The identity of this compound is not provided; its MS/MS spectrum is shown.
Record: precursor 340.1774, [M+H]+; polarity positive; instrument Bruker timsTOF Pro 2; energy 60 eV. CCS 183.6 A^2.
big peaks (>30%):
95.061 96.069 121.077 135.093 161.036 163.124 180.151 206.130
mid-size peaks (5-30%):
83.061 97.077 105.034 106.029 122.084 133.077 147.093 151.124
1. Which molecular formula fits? C18H21N5O2
2. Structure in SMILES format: Cn1ccnc1CC1CCCN(C(=O)c2cc(-c3ccco3)[nH]n2)C1
